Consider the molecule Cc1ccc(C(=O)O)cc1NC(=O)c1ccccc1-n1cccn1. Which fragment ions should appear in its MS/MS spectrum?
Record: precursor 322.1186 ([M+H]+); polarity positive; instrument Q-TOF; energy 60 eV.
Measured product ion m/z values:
#1 89.0388(42)
#2 90.0338(21)
#3 116.0500(100)
#4 128.0491(28)
#5 130.0284(23)
#6 144.0451(35)
#7 145.0400(25)
#8 171.0557(83)
Collision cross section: 241.1
